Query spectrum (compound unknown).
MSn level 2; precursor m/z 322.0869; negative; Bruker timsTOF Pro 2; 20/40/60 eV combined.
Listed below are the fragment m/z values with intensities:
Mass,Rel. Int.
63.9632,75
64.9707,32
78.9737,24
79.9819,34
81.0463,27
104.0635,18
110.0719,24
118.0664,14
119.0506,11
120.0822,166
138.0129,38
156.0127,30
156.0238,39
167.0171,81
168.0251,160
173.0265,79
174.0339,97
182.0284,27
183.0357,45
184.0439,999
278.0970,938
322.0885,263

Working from [M-H]-: M = 322.0869 + 1.0073 = 323.0942 Da.
Tolerance 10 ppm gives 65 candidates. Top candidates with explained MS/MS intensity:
C12H11F2N7O2 -0.2 ppm, 90%
C14H17N3O4S +0.6 ppm, 96%
C13H15FN5O2P -1.7 ppm, 86%
C11H18FN3O5S -2.9 ppm, 64%
C9H18ClN7O2S +3.3 ppm, 96%
Candidate C14H17N3O4S preferred (+0.6 ppm, RDBE 8); candidates such as C9H18ClN7O2S achieve the same coverage only with more heteroatom kinds.
Fragment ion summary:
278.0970 C13H16N3O2S-, loss of carbon dioxide (CO2)
184.0439 C8H10NO2S-, loss of C6H6N2O2
183.0357 C8H9NO2S-, loss of C6H7N2O2
174.0339 C5H8N3O2S-, loss of C9H8O2
173.0265 C7H9O3S-, loss of C7H7N3O
167.0171 C8H7O2S-, loss of C6H9N3O2
156.0238 C5H6N3OS-, loss of C9H10O3
79.9819 H2NO2S-, loss of C14H14N2O2
63.9632 O2S-, loss of C14H16N3O2
These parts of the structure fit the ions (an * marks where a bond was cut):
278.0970 *c1cc(S(=O)(=O)NCc2cnn(C)c2)ccc1CC
184.0439 *NS(=O)(=O)c1ccc(CC)c(*)c1
183.0357 *NS(=O)(=O)c1ccc(CC)c(*)c1
174.0339 *S(=O)(=O)NCc1cnn(C)c1
With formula C14H17N3O4S, the structure that explains the spectrum is O=C(O)c1cc(S(=O)(=O)NCc2cnn(C)c2)ccc1CC.
